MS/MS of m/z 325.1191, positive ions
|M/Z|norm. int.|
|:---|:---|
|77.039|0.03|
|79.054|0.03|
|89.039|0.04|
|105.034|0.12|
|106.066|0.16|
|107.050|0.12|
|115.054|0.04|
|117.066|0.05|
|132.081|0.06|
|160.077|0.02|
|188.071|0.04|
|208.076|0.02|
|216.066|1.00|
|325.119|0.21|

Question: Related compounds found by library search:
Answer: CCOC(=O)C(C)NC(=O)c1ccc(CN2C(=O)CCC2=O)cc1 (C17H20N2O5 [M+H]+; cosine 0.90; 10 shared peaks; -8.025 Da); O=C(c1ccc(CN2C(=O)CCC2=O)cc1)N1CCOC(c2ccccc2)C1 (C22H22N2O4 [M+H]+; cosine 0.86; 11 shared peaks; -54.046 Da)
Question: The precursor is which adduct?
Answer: [M+H]+
Question: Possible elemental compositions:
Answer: C11H21F4O4P (+1.4 ppm), C19H12N6 (-1.6 ppm), C18H16N2O4 (+2.5 ppm), C13H14F2N6O2 (-8.7 ppm), C15H17F5O2 (-9.4 ppm); 62 CHNOPSFCl formulas within 10 ppm
Question: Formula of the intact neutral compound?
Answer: C18H16N2O4
Question: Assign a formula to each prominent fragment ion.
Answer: 216.066 C12H10NO3+, 188.071 C11H10NO2+, 132.081 C9H10N+, 107.050 C7H7O+, 106.066 C7H8N+, 105.034 C7H5O+, 89.039 C7H5+, 79.054 C6H7+
Question: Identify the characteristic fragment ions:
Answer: 105.034 = benzoyl; 77.039 = phenyl
Question: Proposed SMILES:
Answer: O=C(Nc1ccccc1O)c1ccc(CN2C(=O)CCC2=O)cc1
Question: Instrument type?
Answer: Bruker timsTOF Pro 2
Question: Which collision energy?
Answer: stepped 20/40/60 eV
Question: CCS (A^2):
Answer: 183.1
